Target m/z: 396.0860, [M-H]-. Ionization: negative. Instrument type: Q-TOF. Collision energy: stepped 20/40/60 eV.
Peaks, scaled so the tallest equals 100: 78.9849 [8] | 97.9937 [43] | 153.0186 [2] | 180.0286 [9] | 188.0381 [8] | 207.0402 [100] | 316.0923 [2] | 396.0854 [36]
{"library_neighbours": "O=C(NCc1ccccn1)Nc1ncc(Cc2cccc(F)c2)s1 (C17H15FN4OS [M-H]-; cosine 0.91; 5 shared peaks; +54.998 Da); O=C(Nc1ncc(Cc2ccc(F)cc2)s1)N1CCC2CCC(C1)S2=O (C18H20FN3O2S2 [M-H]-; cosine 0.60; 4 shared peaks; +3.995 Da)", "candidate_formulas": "C17H20FN3O3S2 (+0.7 ppm), C17H20NO8P (+1.6 ppm), C14H22Cl2FN5OS (+6.7 ppm); 176 CHNOPSFCl formulas within 10 ppm", "formula": "C17H20FN3O3S2", "precursor_ion": "C17H19FN3O3S2-", "fragments": "207.0402 C10H8FN2S-, 188.0381 C7H10NO3S-, 78.9849 CH3O2S-", "smiles": "C1(CS(C)(=O)=O)CCCN1C(=O)Nc1ncc(Cc2ccc(F)cc2)s1"}
